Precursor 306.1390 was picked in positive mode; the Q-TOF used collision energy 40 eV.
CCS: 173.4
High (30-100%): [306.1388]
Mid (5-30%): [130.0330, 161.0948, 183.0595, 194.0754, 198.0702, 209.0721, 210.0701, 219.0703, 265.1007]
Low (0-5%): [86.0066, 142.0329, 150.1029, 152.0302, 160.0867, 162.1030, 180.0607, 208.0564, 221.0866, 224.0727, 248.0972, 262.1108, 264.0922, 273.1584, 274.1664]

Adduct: [M+H]+
Neutral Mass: 305.1310
Precursor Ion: C14H20N5OS+
Fragments: 265.1007 C11H15N5OS+; 219.0703 C10H11N4S+; 183.0595 C8H11N2OS+
Neutral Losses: C4H9NO (morpholine) to 219.0703
Formula: C14H19N5OS
Rdbe: 8
Groups: morpholine, thiazole
Smiles: Cc1nc(N2CCOCC2)sc1-c1nnc2n1CCCC2
Name: 4-(4-methyl-5-{5H,6H,7H,8H-[1,2,4]triazolo[4,3-a]pyridin-3-yl}-1,3-thiazol-2-yl)morpholine
